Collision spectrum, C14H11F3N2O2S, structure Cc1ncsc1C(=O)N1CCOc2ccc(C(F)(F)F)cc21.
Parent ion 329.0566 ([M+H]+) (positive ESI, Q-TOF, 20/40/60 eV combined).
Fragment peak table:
big peaks (>30%): 126.001 329.058 309.051
mid-size peaks (5-30%): 98.006 70.995 188.032 202.048 174.053 127.997
small peaks (<5%): 133.026 154.047 311.049
CCS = 166.0
